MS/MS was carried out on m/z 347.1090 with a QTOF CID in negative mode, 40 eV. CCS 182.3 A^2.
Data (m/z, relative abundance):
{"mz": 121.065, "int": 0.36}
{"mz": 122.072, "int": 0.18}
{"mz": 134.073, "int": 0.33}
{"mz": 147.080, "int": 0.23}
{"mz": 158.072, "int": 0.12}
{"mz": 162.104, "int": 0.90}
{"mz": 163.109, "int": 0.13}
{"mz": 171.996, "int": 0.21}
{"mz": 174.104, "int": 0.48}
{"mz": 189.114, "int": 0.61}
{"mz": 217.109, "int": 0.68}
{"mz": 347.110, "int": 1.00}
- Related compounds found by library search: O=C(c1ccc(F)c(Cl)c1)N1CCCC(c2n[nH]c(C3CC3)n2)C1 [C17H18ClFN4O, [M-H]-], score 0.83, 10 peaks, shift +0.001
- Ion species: [M-H]-
- Formula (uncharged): C17H18ClFN4O
- Fragment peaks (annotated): 217.109 C11H13N4O-; 189.114 C10H13N4-; 174.104 C10H12N3-; 162.104 C9H12N3-; 158.072 C9H8N3-
- Proposed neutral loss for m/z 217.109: C6H4ClF
- Give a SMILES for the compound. O=C(c1cc(F)cc(Cl)c1)N1CCCC(c2n[nH]c(C3CC3)n2)C1
- Can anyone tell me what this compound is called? 1-(3-chloro-5-fluorobenzoyl)-3-(5-cyclopropyl-1H-1,2,4-triazol-3-yl)piperidine
